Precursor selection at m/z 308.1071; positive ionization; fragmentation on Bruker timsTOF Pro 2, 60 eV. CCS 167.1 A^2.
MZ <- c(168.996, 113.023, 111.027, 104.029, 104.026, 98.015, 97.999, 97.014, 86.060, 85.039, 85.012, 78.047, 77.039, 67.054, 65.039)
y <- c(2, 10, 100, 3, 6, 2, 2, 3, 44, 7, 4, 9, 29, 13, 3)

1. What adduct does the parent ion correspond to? [M+H]+
2. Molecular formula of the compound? C14H17N3O3S
3. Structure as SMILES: Cc1nnc(C2COCCN2C(=O)C(C)c2cccs2)o1
